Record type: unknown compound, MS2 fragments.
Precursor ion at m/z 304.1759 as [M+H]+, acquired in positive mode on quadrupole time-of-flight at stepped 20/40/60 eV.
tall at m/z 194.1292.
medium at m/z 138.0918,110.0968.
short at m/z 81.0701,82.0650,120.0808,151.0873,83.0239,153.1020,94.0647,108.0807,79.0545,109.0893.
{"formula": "C15H21N5O2", "smiles": "Cc1noc(C2CCN(C(C)c3nc(C4CC4)no3)CC2)n1"}
